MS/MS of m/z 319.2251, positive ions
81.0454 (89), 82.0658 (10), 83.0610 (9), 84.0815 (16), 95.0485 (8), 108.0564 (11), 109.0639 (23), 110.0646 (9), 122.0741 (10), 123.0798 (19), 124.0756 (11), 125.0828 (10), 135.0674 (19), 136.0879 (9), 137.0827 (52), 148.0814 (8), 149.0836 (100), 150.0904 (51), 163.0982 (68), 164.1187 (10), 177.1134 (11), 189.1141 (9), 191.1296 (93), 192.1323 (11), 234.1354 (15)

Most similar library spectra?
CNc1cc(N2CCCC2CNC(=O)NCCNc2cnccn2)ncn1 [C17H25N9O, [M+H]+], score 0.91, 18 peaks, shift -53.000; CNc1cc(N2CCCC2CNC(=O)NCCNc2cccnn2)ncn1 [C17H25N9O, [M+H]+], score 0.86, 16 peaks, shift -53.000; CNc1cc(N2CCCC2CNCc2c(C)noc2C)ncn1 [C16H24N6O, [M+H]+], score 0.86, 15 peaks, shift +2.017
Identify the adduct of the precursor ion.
[M+H]+
Anyone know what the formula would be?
C16H26N6O
Product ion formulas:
191.1296 C10H15N4+; 149.0836 C7H9N4+; 81.0454 C4H5N2+
Putative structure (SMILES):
CNc1cc(N2CCCC2CNC(=O)NCC=C(C)C)ncn1
Name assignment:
1-({1-[6-(methylamino)pyrimidin-4-yl]pyrrolidin-2-yl}methyl)-3-(3-methylbut-2-en-1-yl)urea
Instrument:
Bruker timsTOF Pro 2
Which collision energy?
60 eV
Collision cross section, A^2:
183.6
